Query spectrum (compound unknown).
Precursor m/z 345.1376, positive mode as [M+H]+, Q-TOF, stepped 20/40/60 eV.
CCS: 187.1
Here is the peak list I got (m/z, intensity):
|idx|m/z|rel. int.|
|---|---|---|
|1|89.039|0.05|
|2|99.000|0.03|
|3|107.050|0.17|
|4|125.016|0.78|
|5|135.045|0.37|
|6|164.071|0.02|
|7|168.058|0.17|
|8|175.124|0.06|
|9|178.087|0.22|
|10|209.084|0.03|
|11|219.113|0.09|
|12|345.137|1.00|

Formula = C19H21ClN2O2
Smiles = O=C(O)c1ccc(CN2CCN(Cc3ccccc3Cl)CC2)cc1
